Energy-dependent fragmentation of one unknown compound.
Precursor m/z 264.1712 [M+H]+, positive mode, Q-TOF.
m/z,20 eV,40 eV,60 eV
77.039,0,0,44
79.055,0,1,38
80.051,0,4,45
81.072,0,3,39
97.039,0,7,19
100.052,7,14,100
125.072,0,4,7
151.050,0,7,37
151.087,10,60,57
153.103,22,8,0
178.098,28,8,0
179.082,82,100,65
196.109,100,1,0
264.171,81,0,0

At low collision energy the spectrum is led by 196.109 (C9H14N3O2+); at high energy, 100.052 (C3H6N3O+) takes over.
{"fragments": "196.109 C9H14N3O2+, 179.082 C9H11N2O2+, 178.098 C9H12N3O+, 153.103 C8H13N2O+, 151.087 C8H11N2O+, 151.050 C7H7N2O2+, 100.052 C3H6N3O+, 97.039 C4H5N2O+", "formula": "C14H21N3O2", "smiles": "O=C(Cc1noc(CC2CCC2)n1)NC1CCCC1", "name": "2-[5-(cyclobutylmethyl)-1,2,4-oxadiazol-3-yl]-N-cyclopentylacetamide"}
